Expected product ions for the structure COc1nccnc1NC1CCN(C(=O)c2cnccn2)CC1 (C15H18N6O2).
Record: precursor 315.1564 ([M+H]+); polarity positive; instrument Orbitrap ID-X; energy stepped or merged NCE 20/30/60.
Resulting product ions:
[52.0179, 5];
[67.0539, 16];
[79.0288, 9];
[81.0443, 4];
[82.0648, 4];
[84.0805, 3];
[97.0392, 100];
[107.0237, 6];
[110.0597, 8];
[124.0503, 3];
[125.0341, 39];
[126.0659, 10];
[136.0502, 51];
[138.0659, 5];
[190.0974, 66];
[232.0830, 8];
[297.1463, 5];
[315.1568, 72]
